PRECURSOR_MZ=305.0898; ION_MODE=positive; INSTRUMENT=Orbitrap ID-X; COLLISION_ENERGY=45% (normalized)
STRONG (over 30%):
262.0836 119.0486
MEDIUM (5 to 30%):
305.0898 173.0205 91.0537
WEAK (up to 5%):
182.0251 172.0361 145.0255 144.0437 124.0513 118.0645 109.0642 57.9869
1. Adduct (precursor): [M+H]+
2. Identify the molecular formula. C16H11F3N2O
3. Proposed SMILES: Cc1ccc(-c2nnc(-c3ccc(C(F)(F)F)cc3)o2)cc1
